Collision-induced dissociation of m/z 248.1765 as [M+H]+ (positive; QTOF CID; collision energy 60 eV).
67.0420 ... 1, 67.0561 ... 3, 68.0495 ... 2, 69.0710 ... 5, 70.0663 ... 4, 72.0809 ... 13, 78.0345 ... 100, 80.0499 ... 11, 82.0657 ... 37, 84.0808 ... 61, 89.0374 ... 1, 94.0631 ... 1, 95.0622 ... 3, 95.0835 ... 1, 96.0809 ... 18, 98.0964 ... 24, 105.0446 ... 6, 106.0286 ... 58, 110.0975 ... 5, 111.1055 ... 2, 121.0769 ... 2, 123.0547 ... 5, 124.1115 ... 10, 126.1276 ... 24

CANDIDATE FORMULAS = C14H21N3O (+3.1 ppm), C12H26NO2P (-3.6 ppm), C7H18FN9 (+9.3 ppm); 5 CHNOPSFCl formulas within 10 ppm
FORMULA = C14H21N3O
PRECURSOR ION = C14H22N3O+
DIAGNOSTIC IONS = 84.0808 = tetrahydropyridinium (piperidine type)
SMILES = c1cc(C(=O)NC2CCN(CCC)CC2)ccn1
